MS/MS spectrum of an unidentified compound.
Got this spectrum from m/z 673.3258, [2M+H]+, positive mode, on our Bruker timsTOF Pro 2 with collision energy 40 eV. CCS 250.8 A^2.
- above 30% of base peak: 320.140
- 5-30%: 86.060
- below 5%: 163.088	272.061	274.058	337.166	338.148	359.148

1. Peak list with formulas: 337.166 C19H21N4O2+; 320.140 C19H18N3O2+
2. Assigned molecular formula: C19H20N4O2
3. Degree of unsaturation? 12
4. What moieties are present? amide; aniline nitrogen; benzene ring
5. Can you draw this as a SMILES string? Cc1ccccc1Cc1nnc(CNc2cc(C(N)=O)ccc2C)o1
